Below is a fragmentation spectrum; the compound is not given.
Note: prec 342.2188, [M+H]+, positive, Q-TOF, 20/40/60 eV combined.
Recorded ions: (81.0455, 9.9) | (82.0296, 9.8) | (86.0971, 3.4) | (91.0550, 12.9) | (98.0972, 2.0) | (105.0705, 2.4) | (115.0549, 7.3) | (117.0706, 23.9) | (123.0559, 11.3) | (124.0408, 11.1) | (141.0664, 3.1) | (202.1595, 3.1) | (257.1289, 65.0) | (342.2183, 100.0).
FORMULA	C20H27N3O2
GROUPS	amide; tertiary amine; benzene ring; piperidine
SMILES	C(C(Cc1ccccc1)NC(=O)c1c(C)noc1C)N1CCCCC1
NAME	3,5-dimethyl-N-[1-phenyl-3-(piperidin-1-yl)propan-2-yl]-1,2-oxazole-4-carboxamide
